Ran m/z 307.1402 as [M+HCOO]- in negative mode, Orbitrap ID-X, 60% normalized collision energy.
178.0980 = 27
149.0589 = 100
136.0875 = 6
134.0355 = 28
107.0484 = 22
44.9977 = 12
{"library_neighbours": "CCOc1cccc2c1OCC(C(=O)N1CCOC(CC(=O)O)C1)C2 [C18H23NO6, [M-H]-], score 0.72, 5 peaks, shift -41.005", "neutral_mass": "262.1430", "formula": "C13H18N4O2", "fragments": "178.0980 C9H12N3O-; 149.0589 C7H7N3O-; 134.0355 C6H4N3O-", "smiles": "CCN(C(C)=O)c1ccc(NC(=O)NC2CC2)cn1"}
